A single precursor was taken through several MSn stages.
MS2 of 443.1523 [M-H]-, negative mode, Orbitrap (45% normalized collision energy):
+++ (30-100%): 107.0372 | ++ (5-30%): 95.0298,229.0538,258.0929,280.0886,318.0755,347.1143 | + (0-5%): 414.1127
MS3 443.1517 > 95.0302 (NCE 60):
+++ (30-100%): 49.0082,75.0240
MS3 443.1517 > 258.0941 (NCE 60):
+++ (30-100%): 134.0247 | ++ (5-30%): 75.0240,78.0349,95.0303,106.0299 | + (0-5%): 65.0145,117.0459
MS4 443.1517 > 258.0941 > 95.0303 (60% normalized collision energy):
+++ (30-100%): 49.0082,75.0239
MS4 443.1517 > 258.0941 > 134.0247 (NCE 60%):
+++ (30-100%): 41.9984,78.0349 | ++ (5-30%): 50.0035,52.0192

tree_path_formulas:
C25H20FN4O3- -(C19H16N4O3)-> C6H4F-
FORMULA	C25H21FN4O3
SMILES	c1cccc(-n2ncc(C(=O)Nc3ccc(OCC)cc3)c2NC(=O)c2ccccc2F)c1
